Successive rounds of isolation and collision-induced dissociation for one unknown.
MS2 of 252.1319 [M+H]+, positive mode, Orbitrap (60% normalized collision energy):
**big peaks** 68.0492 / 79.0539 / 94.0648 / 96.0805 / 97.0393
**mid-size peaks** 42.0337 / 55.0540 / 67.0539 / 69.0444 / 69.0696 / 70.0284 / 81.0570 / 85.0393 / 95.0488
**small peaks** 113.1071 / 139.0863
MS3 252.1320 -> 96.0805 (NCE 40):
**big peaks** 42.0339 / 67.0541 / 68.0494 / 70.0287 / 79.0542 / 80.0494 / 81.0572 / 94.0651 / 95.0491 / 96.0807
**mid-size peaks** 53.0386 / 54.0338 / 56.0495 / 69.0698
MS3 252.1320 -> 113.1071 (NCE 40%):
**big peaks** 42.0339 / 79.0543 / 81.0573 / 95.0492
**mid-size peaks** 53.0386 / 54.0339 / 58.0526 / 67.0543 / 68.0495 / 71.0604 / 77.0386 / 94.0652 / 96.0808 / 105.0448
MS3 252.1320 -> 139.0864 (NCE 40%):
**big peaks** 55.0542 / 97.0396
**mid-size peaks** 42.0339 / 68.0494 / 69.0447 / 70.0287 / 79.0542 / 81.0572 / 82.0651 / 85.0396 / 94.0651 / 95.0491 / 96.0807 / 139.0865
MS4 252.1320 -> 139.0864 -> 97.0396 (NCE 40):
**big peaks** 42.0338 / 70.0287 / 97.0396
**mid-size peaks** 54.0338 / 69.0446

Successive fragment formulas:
C10H17F3N3O+ -(C4H7F3N2O)-> C6H10N+
C10H17F3N3O+ -(C4H4F3NO)-> C6H13N2+
C10H17F3N3O+ -(C3H6F3N)-> C7H11N2O+ -(C3H6)-> C4H5N2O+
Q: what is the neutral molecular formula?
C10H16F3N3O
Translate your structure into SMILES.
NC12CCC1CN(C(=O)NCCC(F)(F)F)C2
